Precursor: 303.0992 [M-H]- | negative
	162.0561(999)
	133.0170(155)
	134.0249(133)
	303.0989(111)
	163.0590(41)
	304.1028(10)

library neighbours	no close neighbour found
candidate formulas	C15H16N2O5 (+1.8 ppm), C12H17FN2O6 (-1.9 ppm), C13H18F2N2O2S (+2.5 ppm), C8H21N2O8P (+9.6 ppm); 49 CHNOPSFCl formulas within 10 ppm
formula	C15H16N2O5
fragments	162.0561 C9H8NO2-, 134.0249 C7H4NO2-, 133.0170 C7H3NO2-
rdbe	9
name	2-[3-(4-cyano-2-ethoxyphenoxy)-2-oxopyrrolidin-1-yl]acetic acid
smiles	CCOc1cc(C#N)ccc1OC1CCN(CC(=O)O)C1=O
instrument	Bruker timsTOF Pro 2
collision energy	20 eV
ccs	174.2
